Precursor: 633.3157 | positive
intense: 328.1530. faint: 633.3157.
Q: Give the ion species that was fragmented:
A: [2M+Na]+
Q: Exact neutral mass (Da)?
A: 305.1627
Q: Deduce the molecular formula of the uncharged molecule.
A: C17H23NO4
Q: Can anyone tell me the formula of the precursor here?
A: C34H46N2NaO8+
Q: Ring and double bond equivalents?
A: 7
Q: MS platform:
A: Bruker timsTOF Pro 2
Q: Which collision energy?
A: 20/40/60 eV combined
Q: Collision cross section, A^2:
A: 234.7
